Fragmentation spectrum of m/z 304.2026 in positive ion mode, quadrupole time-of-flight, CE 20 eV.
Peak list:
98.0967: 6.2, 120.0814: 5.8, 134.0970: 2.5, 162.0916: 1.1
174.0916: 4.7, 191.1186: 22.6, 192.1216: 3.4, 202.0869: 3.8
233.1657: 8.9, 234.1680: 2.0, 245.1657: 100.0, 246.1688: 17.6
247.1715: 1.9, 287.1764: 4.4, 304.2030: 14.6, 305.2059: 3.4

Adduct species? [M+H]+. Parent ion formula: C17H26N3O2+. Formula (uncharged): C17H25N3O2. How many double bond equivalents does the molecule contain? 7. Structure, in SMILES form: c1(N(CCC(N)=O)CC(=O)NCC2CCC2)cccc(C)c1. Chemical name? 3-({[(cyclobutylmethyl)carbamoyl]methyl}(3-methylphenyl)amino)propanamide.
